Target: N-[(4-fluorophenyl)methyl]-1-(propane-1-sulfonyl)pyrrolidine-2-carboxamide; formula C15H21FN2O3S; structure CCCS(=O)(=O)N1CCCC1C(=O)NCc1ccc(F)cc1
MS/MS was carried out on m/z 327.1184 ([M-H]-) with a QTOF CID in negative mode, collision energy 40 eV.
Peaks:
TALL (> 30 %) | 95.0305,221.1098
MEDIUM (5–30 %) | 107.0173,124.0573,193.0779,219.0944
SHORT (≤ 5 %) | 63.9626
Ion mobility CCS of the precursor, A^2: 173.8
